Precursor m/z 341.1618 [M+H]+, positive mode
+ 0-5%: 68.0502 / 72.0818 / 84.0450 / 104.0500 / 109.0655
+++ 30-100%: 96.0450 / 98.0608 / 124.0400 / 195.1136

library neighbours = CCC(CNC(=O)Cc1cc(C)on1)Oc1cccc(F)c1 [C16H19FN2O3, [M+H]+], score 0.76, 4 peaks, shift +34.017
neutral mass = 340.1535
formula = C18H20N4O3
rdbe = 11
groups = amide; benzene ring
name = 2,4-dimethyl-N-[2-methyl-1-(3-phenyl-1,2,4-oxadiazol-5-yl)propyl]-1,3-oxazole-5-carboxamide
smiles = Cc1nc(C)c(C(=O)NC(c2nc(-c3ccccc3)no2)C(C)C)o1
instrument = Bruker timsTOF Pro 2
collision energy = 40 eV
ccs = 194.5
